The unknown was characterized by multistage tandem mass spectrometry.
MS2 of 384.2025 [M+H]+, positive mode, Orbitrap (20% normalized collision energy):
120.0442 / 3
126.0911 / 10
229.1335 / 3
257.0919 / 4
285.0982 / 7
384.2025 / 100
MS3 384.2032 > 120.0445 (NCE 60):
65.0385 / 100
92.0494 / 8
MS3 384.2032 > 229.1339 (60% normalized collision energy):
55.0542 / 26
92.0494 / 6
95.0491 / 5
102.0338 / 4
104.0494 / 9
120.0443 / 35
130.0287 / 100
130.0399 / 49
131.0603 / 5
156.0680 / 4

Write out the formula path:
C20H26N5O3+ -(C13H20N4O2)-> C7H6NO+
C20H26N5O3+ -(C6H9N3O2)-> C14H17N2O+
Question: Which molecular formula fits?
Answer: C20H25N5O3
Question: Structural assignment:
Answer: c1(C(=O)N2CCCCCC2)ccc(NC(=O)c2cn(C3CCOC3)nn2)cc1
Question: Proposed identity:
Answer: N-[4-(azepane-1-carbonyl)phenyl]-1-(oxolan-3-yl)-1H-1,2,3-triazole-4-carboxamide
